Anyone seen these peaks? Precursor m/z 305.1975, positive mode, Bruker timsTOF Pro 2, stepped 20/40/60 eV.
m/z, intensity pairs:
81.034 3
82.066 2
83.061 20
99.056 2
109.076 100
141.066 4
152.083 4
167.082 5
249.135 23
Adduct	[M+H]+
Formula	C16H24N4O2
Name	1-[1-(1-tert-butyl-3-methyl-1H-pyrazol-4-yl)ethyl]-3-[(furan-2-yl)methyl]urea
Smiles	Cc1nn(C(C)(C)C)cc1C(C)NC(=O)NCc1ccco1
